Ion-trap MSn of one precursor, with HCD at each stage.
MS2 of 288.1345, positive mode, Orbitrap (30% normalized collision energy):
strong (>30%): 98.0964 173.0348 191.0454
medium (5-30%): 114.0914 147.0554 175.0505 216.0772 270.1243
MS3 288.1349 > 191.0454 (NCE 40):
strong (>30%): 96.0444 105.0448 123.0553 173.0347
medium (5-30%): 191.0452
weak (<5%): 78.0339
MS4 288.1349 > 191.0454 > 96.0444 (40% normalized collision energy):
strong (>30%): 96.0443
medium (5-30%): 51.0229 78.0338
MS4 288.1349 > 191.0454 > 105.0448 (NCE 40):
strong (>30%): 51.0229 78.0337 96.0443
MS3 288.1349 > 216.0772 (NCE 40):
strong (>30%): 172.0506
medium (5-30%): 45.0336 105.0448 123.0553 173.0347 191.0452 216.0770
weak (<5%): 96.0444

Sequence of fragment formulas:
C15H18N3O3+ -(C4H8O)-> C11H10N3O2+
Q: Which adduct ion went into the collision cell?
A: [M+H]+
Q: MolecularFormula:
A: C15H17N3O3
Q: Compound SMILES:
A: O=C(c1cnc2ccccn2c1=O)N(CCO)C1CCC1
